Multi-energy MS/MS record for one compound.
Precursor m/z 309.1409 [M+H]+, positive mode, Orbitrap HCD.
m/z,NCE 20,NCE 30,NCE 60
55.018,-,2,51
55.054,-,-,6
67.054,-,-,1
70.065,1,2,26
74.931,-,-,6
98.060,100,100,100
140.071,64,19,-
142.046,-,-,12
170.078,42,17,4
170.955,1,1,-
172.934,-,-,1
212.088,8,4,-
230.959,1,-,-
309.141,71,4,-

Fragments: 170.078 C9H10F2N+; 142.046 C7H6F2N+; 140.071 C7H10NO2+; 98.060 C5H8NO+; 70.065 C4H8N+; 55.018 C3H3O+
Formula: C16H18F2N2O2
Smiles: O=C1CCCC(CC(=O)N2CCCc3cc(F)c(F)cc32)N1
